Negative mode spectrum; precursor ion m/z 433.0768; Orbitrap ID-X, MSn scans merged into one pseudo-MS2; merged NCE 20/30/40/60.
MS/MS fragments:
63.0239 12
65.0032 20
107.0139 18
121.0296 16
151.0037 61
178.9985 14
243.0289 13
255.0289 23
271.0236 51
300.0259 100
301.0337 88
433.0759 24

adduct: [M-H]-
formula: C20H18O11
name: Avicularin
smiles: O=c1c(OC2OC(CO)C(O)C2O)c(-c2ccc(O)c(O)c2)oc2cc(O)cc(O)c12
reported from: Psidium guajava, Polygonum aviculare, among others
